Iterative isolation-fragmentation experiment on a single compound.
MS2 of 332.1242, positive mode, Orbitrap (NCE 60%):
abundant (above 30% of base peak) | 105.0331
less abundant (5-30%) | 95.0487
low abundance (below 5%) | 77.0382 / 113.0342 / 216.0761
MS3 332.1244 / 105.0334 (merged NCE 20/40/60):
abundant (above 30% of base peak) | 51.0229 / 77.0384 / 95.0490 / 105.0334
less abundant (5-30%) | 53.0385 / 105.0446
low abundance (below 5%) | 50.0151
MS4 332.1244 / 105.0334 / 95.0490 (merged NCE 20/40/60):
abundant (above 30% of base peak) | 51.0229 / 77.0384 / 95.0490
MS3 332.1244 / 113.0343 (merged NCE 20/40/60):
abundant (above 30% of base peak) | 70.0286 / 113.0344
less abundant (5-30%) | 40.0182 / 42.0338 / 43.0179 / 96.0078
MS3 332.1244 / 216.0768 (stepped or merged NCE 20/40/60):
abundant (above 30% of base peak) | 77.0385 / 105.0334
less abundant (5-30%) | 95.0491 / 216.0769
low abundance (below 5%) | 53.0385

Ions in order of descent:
C16H18N3O5+, minus C9H13N3O4 gives C7H5O+
C16H18N3O5+, minus C5H8O3 gives C11H10N3O2+
Ion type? [M+H]+. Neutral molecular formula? C16H17N3O5. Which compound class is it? Pyrimidine 2-deoxyribonucleosides. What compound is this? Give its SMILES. O=C(Nc1ccn(C2CC(O)C(CO)O2)c(=O)n1)c1ccccc1. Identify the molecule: N4-Benzoyl-2'-deoxycytidine.
